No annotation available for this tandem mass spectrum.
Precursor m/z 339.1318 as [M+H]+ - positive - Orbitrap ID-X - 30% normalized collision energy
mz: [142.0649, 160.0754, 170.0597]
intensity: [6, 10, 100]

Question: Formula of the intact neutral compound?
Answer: C17H17F3N2O2
Question: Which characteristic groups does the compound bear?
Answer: amide, alcohol, benzene ring, pyridine, piperidine, trifluoromethyl
Question: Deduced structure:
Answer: O=C(Cc1cccc2cccnc12)N1CCC(O)(C(F)(F)F)CC1
